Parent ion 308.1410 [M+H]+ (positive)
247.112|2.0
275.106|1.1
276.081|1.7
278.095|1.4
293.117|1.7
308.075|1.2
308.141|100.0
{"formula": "C15H18FN3O3", "groups": "methoxy; aniline nitrogen; benzene ring; pyrimidine; aryl fluoride", "smiles": "CCc1ncnc(Nc2cc(OC)c(OC)c(OC)c2)c1F", "instrument": "Orbitrap ID-X", "collision_energy": "NCE 20%"}
